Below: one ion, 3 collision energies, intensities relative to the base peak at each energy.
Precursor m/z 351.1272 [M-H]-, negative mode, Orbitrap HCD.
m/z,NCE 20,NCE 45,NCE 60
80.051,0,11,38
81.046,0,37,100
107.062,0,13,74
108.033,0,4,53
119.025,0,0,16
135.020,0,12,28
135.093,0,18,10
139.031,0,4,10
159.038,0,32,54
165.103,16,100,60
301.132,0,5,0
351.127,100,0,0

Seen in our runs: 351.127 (C16H17F2N4O3-) tops the low-energy scan, 81.046 (C4H5N2-) tops the high-energy scan.
Best-fit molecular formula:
C16H18F2N4O3
Elucidated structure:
Cc1c(C(=O)Nc2ccc(OC(F)F)nc2)cnn1C1CCOCC1
Title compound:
N-[6-(difluoromethoxy)pyridin-3-yl]-5-methyl-1-(oxan-4-yl)-1H-pyrazole-4-carboxamide
